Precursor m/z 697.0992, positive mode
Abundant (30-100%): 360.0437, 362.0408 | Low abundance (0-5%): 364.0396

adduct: [2M+Na]+
formula: C16H16ClNO3S
smiles: COc1cc(C)c(Cl)cc1S(=O)(=O)N1CCc2ccccc21
name: 1-(5-chloro-2-methoxy-4-methylbenzenesulfonyl)-2,3-dihydro-1H-indole
instrument: Bruker timsTOF Pro 2
collision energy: 20/40/60 eV combined
ccs: 250.8
